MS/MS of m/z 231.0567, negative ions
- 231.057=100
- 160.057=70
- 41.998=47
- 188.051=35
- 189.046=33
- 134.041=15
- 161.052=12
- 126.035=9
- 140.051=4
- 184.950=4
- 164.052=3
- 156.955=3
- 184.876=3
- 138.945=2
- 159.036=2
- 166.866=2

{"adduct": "[M-H]-", "candidate_formulas": "C7H10ClFN6 (+0.1 ppm), C9H13ClF4 (-0.9 ppm), C15H8N2O (+1.4 ppm), C7H9F5N2O (+2.0 ppm), C12H9FN2O2 (-3.6 ppm); 6 CHNOPSFCl formulas within 5 ppm", "formula": "C12H9FN2O2", "precursor_ion": "C12H8FN2O2-", "fragments": "189.046 C10H6FN2O-; 188.051 C11H7FNO-; 161.052 C9H6FN2-; 160.057 C10H7FN-; 140.051 C10H6N-; 134.041 C8H5FN-; 126.035 C9H4N-; 41.998 CNO-", "class": "Indoles and derivatives / Indoles", "groups": "imide; benzene ring; indole; aryl fluoride", "smiles": "O=C1CC(c2c[nH]c3ccc(F)cc23)C(=O)N1", "instrument": "Orbitrap ID-X, MSn scans merged into one pseudo-MS2", "collision_energy": "stepped or merged NCE 20/30/40/60"}
